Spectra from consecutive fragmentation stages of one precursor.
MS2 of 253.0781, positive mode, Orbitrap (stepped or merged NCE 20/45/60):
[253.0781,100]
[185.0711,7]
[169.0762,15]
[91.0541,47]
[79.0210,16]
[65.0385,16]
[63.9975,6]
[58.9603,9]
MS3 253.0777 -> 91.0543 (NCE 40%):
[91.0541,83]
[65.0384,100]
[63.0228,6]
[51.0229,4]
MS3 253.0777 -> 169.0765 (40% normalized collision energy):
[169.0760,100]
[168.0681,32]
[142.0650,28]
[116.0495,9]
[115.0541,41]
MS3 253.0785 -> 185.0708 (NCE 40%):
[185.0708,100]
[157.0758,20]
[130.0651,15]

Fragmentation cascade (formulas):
C12H11F2N2O2+ -(C5H4F2N2O2)-> C7H7+
C12H11F2N2O2+ -(CH2F2O2)-> C11H9N2+
C12H11F2N2O2+ -(CH2F2O)-> C11H9N2O+
{"adduct": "[M+H]+", "formula": "C12H10F2N2O2", "smiles": "Cc1ccccc1-n1ncc(C(=O)O)c1C(F)F"}
